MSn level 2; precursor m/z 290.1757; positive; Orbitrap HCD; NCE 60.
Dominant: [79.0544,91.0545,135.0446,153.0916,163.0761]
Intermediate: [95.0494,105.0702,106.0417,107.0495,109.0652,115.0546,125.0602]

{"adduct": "[M+H]+", "formula": "C17H23NO3", "smiles": "CCOc1cc(C(=O)N2CCC3(CCO3)CC2)ccc1C"}
